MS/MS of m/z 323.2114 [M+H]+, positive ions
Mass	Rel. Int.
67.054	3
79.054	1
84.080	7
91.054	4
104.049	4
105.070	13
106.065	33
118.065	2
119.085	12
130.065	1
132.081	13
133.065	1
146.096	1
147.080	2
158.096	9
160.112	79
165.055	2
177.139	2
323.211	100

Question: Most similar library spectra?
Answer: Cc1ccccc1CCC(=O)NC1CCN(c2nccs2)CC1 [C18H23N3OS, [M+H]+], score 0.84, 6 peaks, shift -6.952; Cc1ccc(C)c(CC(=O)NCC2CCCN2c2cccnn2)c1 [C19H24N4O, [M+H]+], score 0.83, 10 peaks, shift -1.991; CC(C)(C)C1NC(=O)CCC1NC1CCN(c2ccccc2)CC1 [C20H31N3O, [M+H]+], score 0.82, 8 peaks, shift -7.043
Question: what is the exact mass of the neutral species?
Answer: 322.2045
Question: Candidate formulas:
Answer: C21H26N2O (-1.2 ppm), C13H28ClFN6 (-2.1 ppm), C16H26F4N2 (+2.8 ppm); 7 CHNOPSFCl formulas within 5 ppm
Question: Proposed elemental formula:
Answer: C21H26N2O
Question: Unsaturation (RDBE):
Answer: 10
Question: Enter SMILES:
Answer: Cc1ccccc1CCC(=O)NCC1CCCN1c1ccccc1
Question: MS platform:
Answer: Orbitrap ID-X
Question: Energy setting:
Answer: NCE 20/45/60 merged
